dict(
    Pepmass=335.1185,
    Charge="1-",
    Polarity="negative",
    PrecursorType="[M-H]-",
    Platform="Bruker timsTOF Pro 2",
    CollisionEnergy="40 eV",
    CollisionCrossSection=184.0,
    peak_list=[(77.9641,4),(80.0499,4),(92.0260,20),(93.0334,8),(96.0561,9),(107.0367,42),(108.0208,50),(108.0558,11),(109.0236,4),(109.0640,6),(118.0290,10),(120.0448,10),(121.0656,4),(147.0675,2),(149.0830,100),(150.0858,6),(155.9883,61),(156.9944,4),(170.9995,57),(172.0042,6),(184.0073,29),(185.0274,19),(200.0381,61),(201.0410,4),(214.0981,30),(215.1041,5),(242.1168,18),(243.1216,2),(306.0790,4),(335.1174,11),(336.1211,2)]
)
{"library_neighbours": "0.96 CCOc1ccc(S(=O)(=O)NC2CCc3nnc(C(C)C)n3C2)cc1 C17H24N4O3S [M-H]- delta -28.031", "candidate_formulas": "C15H20N4O3S (+0.5 ppm), C12H18F6N2O2 (-4.4 ppm), C15H20F4N2S (-7.6 ppm); 63 CHNOPSFCl formulas within 10 ppm", "formula": "C15H20N4O3S", "smiles": "CCOc1ccc(S(=O)(=O)NC2CCc3nnc(C)n3C2)cc1"}
